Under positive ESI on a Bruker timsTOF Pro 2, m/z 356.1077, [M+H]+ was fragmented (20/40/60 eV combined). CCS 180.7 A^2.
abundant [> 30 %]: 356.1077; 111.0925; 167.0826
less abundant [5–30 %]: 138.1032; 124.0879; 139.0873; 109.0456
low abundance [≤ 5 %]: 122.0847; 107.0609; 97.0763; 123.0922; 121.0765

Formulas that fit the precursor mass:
C15H18FN3O4S (+0.6 ppm), C10H19ClFN7O2S (+3.0 ppm), C19H10FN7 (+6.3 ppm), C10H22ClF3N3O3P (-9.9 ppm); 91 CHNOPSFCl formulas within 10 ppm
What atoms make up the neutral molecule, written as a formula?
C15H18FN3O4S
Substructure-indicative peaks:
109.0456 = fluorobenzyl
Substructure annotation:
carboxylic acid, sulfonamide, benzene ring, pyrazole, aryl fluoride
Elucidated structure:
Cc1cc(F)cc(S(=O)(=O)NC(C(=O)O)c2c(C)nn(C)c2C)c1
Compound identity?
2-(3-fluoro-5-methylbenzenesulfonamido)-2-(1,3,5-trimethyl-1H-pyrazol-4-yl)acetic acid
